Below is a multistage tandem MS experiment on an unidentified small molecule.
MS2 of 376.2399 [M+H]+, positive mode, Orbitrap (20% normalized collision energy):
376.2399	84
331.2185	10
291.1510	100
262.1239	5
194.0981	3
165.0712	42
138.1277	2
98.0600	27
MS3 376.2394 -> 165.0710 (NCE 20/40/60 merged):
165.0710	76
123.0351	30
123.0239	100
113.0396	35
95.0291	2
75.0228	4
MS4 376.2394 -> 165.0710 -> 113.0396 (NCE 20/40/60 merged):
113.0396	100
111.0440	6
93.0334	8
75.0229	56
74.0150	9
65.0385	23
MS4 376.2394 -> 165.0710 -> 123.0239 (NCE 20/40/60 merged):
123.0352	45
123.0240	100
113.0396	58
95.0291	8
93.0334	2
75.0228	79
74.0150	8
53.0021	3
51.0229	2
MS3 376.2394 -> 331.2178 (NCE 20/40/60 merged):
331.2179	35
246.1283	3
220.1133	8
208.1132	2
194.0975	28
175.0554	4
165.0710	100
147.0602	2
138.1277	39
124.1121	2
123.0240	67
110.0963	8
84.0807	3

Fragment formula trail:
C21H31FN3O2+ -(C11H21N3O)-> C10H10FO+ -(C4H4)-> C6H6FO+
C21H31FN3O2+ -(C11H21N3O)-> C10H10FO+ -(C3H6)-> C7H4FO+
C21H31FN3O2+ -(CH3NO)-> C20H28FN2O+
{"formula": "C21H30FN3O2", "class": "Carbonyl compounds", "name": "Pipamperone", "smiles": "C1CCN(C2(C(N)=O)CCN(CCCC(=O)c3ccc(F)cc3)CC2)CC1"}
